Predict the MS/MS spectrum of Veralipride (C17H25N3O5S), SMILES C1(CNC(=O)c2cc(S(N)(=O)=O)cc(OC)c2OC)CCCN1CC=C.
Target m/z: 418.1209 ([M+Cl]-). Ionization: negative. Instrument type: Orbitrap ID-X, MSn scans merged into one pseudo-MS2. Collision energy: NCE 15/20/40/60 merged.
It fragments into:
strong (>30%): 170.9991 368.1269 382.1427 418.1188
medium (5-30%): 79.9808 107.0374 122.0609 186.0226 186.9942 243.0068 283.0387 353.1035
weak (<5%): 156.0125 216.0330 284.0465 326.0805
